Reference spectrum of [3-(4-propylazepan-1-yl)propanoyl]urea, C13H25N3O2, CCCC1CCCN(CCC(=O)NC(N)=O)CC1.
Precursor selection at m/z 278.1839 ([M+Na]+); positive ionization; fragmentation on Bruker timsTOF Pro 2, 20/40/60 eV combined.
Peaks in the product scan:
{86.0974, 2.8} {108.0792, 2.2} {137.0321, 13.1} {154.1601, 88.7} {155.1677, 6.0} {235.1787, 100.0} {236.1735, 2.9} {236.1871, 3.7} {261.1549, 3.3} {278.1833, 32.8}
Ion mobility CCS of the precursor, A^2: 174.9
